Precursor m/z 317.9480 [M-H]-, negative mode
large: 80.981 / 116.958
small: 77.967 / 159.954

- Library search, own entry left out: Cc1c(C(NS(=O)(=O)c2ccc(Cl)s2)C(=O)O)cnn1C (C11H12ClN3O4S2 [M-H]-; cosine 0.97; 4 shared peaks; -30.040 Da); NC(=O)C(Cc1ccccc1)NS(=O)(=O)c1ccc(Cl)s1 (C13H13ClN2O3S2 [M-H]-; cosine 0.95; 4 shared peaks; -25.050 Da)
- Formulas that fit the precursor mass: C8H8ClF2NO4S2 (+0.4 ppm), C7H4ClF2NO9 (+3.2 ppm), C10H7FNO4PS2 (+4.6 ppm), C6H5ClF3N5OS2 (-7.3 ppm); 45 CHNOPSFCl formulas within 10 ppm
- Candidate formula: C8H8ClF2NO4S2
- Major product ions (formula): 159.954 C4H2NO2S2-, 77.967 NO2S-
- Proposed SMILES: O=C(O)C(CC(F)F)NS(=O)(=O)c1ccc(Cl)s1
- Known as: 2-(5-chlorothiophene-2-sulfonamido)-4,4-difluorobutanoic acid
- MS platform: Bruker timsTOF Pro 2
- Energy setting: 60 eV
- Collision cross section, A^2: 156.4
